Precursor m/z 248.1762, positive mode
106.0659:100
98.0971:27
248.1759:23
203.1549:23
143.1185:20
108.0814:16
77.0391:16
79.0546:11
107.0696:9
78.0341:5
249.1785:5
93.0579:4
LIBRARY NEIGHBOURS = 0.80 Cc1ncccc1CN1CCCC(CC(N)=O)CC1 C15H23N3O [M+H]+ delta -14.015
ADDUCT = [M+H]+
FORMULA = C14H21N3O
FRAGMENTS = 203.1549 C13H19N2+; 143.1185 C7H15N2O+; 108.0814 C7H10N+; 106.0659 C7H8N+; 98.0971 C6H12N+; 79.0546 C6H7+; 78.0341 C5H4N+; 77.0391 C6H5+
NAME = 2-methyl-1-[(2-methylpyridin-3-yl)methyl]piperidine-2-carboxamide
SMILES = Cc1ncccc1CN1CCCCC1(C)C(N)=O
INSTRUMENT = Bruker timsTOF Pro 2
COLLISION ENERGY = 20/40/60 eV combined
CCS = 157.3
